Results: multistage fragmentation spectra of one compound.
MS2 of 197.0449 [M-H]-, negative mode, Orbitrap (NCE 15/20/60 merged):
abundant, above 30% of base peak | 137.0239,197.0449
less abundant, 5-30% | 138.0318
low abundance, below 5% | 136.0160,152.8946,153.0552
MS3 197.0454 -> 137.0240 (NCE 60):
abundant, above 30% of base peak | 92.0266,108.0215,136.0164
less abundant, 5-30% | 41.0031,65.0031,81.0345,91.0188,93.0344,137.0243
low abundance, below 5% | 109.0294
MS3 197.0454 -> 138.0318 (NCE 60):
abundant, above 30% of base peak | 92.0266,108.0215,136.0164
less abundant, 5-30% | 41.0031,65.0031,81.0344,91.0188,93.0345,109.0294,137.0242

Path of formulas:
C9H9O5- -(C2H4O2)-> C7H5O3-
C9H9O5- -(C2H3O2)-> C7H6O3-
Provide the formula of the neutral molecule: C9H10O5
Classification: Methoxyphenols
Classify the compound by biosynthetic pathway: Shikimates and Phenylpropanoids / Phenylpropanoids (C6-C3)
Compound: Vanillylmandelic acid
SMILES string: COc1cc(C(O)C(=O)O)ccc1O
Where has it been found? Homo sapiens
